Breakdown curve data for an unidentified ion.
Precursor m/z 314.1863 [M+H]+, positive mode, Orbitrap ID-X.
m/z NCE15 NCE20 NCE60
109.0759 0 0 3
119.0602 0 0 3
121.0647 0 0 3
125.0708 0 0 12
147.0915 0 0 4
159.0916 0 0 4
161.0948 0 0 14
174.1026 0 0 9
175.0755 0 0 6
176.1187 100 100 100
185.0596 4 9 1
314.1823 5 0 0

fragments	176.1187 C10H14N3+, 161.0948 C9H11N3+
formula	C18H23N3O2
smiles	COc1ccc(C2CCCN2c2nc(C)cc(C)n2)c(OC)c1
